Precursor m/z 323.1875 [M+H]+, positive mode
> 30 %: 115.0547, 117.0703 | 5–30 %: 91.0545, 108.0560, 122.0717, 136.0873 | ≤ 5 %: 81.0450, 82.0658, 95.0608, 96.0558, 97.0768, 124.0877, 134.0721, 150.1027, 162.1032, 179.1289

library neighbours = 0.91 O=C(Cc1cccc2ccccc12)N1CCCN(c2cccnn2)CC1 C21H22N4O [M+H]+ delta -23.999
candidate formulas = C11H24ClFN8 (+1.8 ppm), C17H27N2O2P (-2.5 ppm), C19H22N4O (+2.7 ppm), C11H23F5N4O (+3.2 ppm), C9H20F2N10O (+3.9 ppm); 24 CHNOPSFCl formulas within 10 ppm
formula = C19H22N4O
fragments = 136.0873 C7H10N3+, 134.0721 C7H8N3+, 122.0717 C6H8N3+, 117.0703 C9H9+, 115.0547 C9H7+, 108.0560 C5H6N3+, 91.0545 C7H7+, 81.0450 C4H5N2+
rdbe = 11
smiles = O=C(C1CCc2ccccc21)N1CCCN(c2cccnn2)CC1
name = 1-(2,3-dihydro-1H-indene-1-carbonyl)-4-(pyridazin-3-yl)-1,4-diazepane
instrument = Bruker timsTOF Pro 2
collision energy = 60 eV
ccs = 167.2
